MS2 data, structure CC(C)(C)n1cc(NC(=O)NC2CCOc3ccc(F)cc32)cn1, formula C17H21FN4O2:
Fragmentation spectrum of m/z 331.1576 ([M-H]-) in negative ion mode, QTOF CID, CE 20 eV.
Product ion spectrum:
DOMINANT (> 30 %): 166.067
INTERMEDIATE (5–30 %): 111.026, 192.047
CCS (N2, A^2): 189.6
